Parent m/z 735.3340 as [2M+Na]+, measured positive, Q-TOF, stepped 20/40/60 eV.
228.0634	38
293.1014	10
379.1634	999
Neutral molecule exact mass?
356.1736
Which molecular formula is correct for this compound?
C20H24N2O4
Major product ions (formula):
379.1634 C20H24N2NaO4+; 228.0634 C11H11NNaO3+
What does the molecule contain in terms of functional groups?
amide; methoxy; benzene ring
Compound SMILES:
COc1ccccc1CCNC(=O)c1ccccc1OCC(=O)N(C)C
